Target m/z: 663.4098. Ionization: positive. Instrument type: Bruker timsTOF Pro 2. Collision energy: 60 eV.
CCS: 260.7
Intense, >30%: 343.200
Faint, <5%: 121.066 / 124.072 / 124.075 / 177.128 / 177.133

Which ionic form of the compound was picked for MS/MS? [2M+Na]+. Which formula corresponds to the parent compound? C18H28N2O3. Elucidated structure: CC(C)COc1ccc(C(C)NC(=O)N2CCC(CO)C2)cc1.
